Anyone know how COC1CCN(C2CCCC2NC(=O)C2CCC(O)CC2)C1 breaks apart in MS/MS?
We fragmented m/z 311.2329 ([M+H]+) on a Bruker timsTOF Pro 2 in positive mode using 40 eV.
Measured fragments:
210.150: 100% [C12H20NO2+]
192.138: 2% [C12H18NO+]
168.139: 8% [C10H18NO+]
144.103: 83% [C7H14NO2+]
126.092: 24% [C7H12NO+]
109.065: 6% [C7H9O+]
108.081: 4% [C7H10N+]
102.092: 2% [C5H12NO+]
84.081: 61% [C5H10N+]
83.086: 4% [C6H11+]
81.070: 49% [C6H9+]
79.055: 6% [C6H7+]
67.055: 9% [C5H7+]
CCS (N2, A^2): 180.2
